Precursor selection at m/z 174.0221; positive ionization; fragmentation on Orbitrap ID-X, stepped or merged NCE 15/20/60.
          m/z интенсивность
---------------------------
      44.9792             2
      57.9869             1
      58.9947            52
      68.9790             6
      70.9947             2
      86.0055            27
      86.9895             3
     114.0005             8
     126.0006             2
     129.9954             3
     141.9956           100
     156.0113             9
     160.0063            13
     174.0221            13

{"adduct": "[M+H]+", "formula": "C6H7NO3S", "smiles": "COCc1ncsc1C(=O)O"}
